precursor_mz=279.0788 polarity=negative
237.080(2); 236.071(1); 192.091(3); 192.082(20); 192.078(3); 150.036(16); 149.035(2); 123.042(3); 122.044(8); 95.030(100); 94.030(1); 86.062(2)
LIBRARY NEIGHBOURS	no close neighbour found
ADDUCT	[M-H]-
FORMULA	C13H13FN2O4
PRECURSOR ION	C13H12FN2O4-
NAME	rac-(1R,2R)-2-{[carbamoyl(4-fluorophenyl)methyl]carbamoyl}cyclopropane-1-carboxylic acid
SMILES	NC(=O)C(NC(=O)C1CC1C(=O)O)c1ccc(F)cc1
INSTRUMENT	Bruker timsTOF Pro 2
COLLISION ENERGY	40 eV
CCS	160.9
